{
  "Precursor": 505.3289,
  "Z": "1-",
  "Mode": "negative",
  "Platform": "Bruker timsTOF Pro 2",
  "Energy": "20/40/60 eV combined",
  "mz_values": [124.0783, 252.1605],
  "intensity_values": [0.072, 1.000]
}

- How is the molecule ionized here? [2M-H]-
- Determine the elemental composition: C14H23NO3
- Identify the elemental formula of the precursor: C28H45N2O6-
- Fragment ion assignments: 252.1605 C14H22NO3-, 124.0783 C7H10NO-
- Translate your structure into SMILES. CCC(CC)(CNC(=O)C1CC=CCC1)C(=O)O
